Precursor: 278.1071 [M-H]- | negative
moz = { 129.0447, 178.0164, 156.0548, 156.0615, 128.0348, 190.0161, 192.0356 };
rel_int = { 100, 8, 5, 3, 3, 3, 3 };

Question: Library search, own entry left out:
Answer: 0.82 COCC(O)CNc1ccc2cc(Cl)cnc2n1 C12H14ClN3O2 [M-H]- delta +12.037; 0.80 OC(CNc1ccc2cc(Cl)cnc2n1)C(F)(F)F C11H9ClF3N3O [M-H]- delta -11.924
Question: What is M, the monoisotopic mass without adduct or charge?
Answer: 279.1138
Question: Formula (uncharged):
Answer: C14H18ClN3O
Question: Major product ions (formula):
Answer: 178.0164 C8H5ClN3-; 156.0548 C9H6N3-; 129.0447 C8H5N2-
Question: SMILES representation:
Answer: CC(C)C(C)(O)CNc1ccc2cc(Cl)cnc2n1
Question: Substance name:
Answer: 1-[(6-chloro-1,8-naphthyridin-2-yl)amino]-2,3-dimethylbutan-2-ol
Question: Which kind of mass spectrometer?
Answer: Bruker timsTOF Pro 2
Question: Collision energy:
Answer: 60 eV
Question: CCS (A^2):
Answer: 168.0
